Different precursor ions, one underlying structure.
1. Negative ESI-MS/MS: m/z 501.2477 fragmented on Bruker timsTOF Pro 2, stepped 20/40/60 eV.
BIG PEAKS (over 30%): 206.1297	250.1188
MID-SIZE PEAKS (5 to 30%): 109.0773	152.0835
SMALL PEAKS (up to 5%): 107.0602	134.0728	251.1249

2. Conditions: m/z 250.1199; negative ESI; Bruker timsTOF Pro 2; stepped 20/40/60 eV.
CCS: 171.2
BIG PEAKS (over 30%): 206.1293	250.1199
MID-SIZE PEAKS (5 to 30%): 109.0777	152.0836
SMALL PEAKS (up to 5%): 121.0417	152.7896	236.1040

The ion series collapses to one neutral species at 251.1275 from 501.2477 as [2M-H]-; 251.1272 from 250.1199 as [M-H]-.
{"formula": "C12H17N3O3", "fragments": "from the [2M-H]- precursor, 250.1188 C12H16N3O3-, 206.1297 C11H16N3O-, 152.0835 C7H10N3O-, 109.0773 C6H9N2-", "name": "1-(1,3,5-trimethyl-1H-pyrazole-4-carbonyl)pyrrolidine-3-carboxylic acid", "smiles": "C1CN(C(=O)c2c(C)nn(C)c2C)CC1C(=O)O"}
